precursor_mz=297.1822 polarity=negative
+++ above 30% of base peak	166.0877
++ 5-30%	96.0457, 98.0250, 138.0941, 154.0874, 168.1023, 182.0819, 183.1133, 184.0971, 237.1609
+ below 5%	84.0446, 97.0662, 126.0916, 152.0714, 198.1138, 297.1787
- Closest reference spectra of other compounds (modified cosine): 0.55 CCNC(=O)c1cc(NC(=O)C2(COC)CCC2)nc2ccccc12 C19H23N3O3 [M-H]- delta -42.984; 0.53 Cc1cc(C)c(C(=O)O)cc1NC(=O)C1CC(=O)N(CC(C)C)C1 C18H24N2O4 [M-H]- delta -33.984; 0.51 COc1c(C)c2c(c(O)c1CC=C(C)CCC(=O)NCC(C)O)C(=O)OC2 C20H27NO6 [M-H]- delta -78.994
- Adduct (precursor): [M-H]-
- Exact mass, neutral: 298.1893
- Formula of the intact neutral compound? C15H26N2O4
- Formula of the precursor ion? C15H25N2O4-
- Product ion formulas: 237.1609 C13H21N2O2-, 168.1023 C9H14NO2-, 166.0877 C9H12NO2-, 138.0941 C8H12NO-, 98.0250 C4H4NO2-
- Best-matching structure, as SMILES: CC(C)CN1CC(C(=O)NC2(CO)CCCOC2)CC1=O
- Instrument: Bruker timsTOF Pro 2
- Collision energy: 40 eV
- Collision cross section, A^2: 176.4
